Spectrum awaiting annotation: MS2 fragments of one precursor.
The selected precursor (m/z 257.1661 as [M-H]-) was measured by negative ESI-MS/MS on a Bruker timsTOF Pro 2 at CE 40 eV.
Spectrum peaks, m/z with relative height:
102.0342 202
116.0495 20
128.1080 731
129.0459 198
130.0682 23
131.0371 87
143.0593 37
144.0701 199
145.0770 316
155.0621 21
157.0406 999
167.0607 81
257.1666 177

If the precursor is [M-H]-, then M = 257.1661 + 1.0073 = 258.1734 Da.
The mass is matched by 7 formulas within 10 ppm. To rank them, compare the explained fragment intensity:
C16H22N2O +0.6 ppm, 95%
C9H19FN8 +6.6 ppm, 70%
C14H27O2P -5.8 ppm, 59%
C15H27ClO -6.5 ppm, 42%
C11H22F4N2 +5.7 ppm, 37%
Taking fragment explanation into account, C16H22N2O ranks highest (+0.6 ppm; RDBE 7).
Interpreting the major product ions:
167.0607 C11H7N2-, loss of C5H14O
157.0406 C9H5N2O-, loss of C7H16
145.0770 C9H9N2-, loss of C7H12O
144.0701 C9H8N2-, loss of C7H13O
129.0459 C8H5N2-, loss of C8H16O
128.1080 C7H14NO-, loss of C9H7N
Give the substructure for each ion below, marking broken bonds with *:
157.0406 *C(=O)Nc1c(*)[nH]c2ccccc12
145.0770 *Nc1c(C)[nH]c2ccccc12
144.0701 *Nc1c(C)[nH]c2ccccc12
129.0459 *Nc1c(*)[nH]c2ccccc12
Note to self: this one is CCC(C)(C)CC(=O)Nc1c(C)[nH]c2ccccc12, C16H22N2O.
Alternative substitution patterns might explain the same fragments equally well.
